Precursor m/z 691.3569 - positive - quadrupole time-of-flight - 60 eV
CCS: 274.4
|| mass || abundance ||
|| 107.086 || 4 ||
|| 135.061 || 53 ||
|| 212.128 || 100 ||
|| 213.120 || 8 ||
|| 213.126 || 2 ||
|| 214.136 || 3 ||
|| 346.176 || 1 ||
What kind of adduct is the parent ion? [2M+H]+
Computed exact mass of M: 345.1740
Formula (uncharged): C20H24FNO3
What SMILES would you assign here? C1(NC(=O)C23CCC(C(=O)OC)(CC2)CC3)CCc2ccc(F)cc21
